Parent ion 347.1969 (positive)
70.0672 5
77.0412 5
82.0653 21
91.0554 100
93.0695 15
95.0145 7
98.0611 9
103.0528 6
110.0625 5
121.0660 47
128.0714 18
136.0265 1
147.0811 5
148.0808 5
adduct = [M+H]+
formula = C19H26N2O4
fragments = 121.0660 C8H9O+; 91.0554 C7H7+; 82.0653 C5H8N+
diagnostic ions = 77.0412 = phenyl
smiles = COc1ccccc1C1(CNC(=O)C2CCC(C(=O)O)NC2)CCC1
name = (2S,5S)-5-({[1-(2-methoxyphenyl)cyclobutyl]methyl}carbamoyl)piperidine-2-carboxylic acid
instrument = Bruker timsTOF Pro 2
collision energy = 60 eV
ccs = 184.3
